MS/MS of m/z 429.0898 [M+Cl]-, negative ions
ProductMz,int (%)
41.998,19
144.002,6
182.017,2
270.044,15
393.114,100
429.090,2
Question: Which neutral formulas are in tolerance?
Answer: C17H28FO3PS2 (+0.6 ppm), C18H20ClFN4O3 (-1.0 ppm), C19H18N6O2S (-2.0 ppm); 87 CHNOPSFCl formulas within 5 ppm
Question: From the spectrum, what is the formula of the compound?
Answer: C18H20ClFN4O3
Question: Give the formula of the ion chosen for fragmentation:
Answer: C18H20Cl2FN4O3-
Question: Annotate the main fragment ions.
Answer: 393.114 C18H19ClFN4O3-, 144.002 C6H4ClFN-, 41.998 CNO-
Question: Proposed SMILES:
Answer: O=C(NC1CC(=O)N(C2CC2)C1)NC1CCN(c2ccc(F)c(Cl)c2)C1=O
Question: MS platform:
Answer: Orbitrap ID-X
Question: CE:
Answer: stepped or merged NCE 15/20/60
